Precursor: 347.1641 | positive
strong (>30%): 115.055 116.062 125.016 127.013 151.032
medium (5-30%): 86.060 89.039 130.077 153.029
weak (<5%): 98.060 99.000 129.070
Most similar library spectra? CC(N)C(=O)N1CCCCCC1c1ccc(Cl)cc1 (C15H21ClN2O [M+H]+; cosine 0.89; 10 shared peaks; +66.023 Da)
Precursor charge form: [M+H]+
Candidate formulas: C18H23ClN4O (+2.3 ppm), C12H25ClF2N4O3 (-4.3 ppm), C11H26N2O10 (-5.6 ppm), C13H23ClF4N4 (+6.0 ppm), C21H21F3O (+6.9 ppm); 63 CHNOPSFCl formulas within 10 ppm
Empirical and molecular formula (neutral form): C18H23ClN4O
Main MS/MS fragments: 151.032 C9H8Cl+; 130.077 C10H10+; 129.070 C10H9+; 125.016 C7H6Cl+; 116.062 C9H8+; 115.055 C9H7+; 89.039 C7H5+; 86.060 C4H8NO+
Fingerprint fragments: 125.016 = chlorobenzyl
Double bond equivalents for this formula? 9
Predicted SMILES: O=C(CCCn1cncn1)N1CCCCCC1c1ccc(Cl)cc1
MS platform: Bruker timsTOF Pro 2
Which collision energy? 60 eV
CCS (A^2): 174.4
